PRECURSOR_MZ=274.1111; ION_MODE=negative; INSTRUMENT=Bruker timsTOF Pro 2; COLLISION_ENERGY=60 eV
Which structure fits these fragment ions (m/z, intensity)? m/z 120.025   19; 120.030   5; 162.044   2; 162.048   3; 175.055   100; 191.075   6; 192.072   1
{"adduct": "[M-H]-", "neutral_mass": "275.1182", "precursor_ion": "C13H13FN5O-", "fragments": "191.075 C9H8FN4-; 120.030 C4H2N5-", "formula": "C13H14FN5O", "rdbe": "9", "groups": "urea; benzene ring; aryl fluoride", "smiles": "C=CCNC(=O)NCc1nc(-c2ccc(F)cc2)n[nH]1"}
